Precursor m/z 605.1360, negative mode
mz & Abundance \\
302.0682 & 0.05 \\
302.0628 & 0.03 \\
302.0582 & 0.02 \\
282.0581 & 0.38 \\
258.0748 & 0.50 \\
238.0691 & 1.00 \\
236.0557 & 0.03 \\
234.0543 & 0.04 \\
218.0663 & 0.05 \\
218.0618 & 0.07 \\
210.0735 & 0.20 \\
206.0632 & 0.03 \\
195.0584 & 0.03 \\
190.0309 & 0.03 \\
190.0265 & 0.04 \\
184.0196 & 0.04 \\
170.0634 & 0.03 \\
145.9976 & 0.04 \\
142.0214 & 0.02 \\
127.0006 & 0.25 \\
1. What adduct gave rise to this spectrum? [2M-H]-
2. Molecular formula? C13H12F3NO4
3. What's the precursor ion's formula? C26H23F6N2O8-
4. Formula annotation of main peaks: 282.0581 C13H10F2NO4-, 258.0748 C12H11F3NO2-, 127.0006 C6HF2O-
5. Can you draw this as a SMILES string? C(=O)(c1cc(F)c(F)c(O)c1F)N1CCCCC1C(=O)O
6. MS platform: Bruker timsTOF Pro 2
7. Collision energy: 60 eV
8. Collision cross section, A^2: 221.7
